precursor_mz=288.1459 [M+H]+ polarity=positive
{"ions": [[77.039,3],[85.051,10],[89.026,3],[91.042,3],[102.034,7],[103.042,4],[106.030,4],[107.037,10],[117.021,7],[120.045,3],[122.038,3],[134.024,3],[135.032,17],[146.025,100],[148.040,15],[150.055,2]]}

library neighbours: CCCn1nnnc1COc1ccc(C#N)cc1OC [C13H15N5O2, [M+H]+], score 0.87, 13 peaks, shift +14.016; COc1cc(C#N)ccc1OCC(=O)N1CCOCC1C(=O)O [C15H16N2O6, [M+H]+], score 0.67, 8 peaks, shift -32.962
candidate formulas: C14H17N5O2 (+1.4 ppm), C9H18ClN9 (+4.4 ppm), C12H16F3N5 (+9.9 ppm); 19 CHNOPSFCl formulas within 10 ppm
formula: C14H17N5O2
fragments: 148.040 C8H6NO2+; 146.025 C8H4NO2+; 107.037 C4H3N4+; 106.030 C6H4NO+; 103.042 C7H5N+; 102.034 C7H4N+; 85.051 C2H5N4+
smiles: CCCCn1nnnc1COc1ccc(C#N)cc1OC
instrument: Bruker timsTOF Pro 2
collision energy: 60 eV
ccs: 171.3
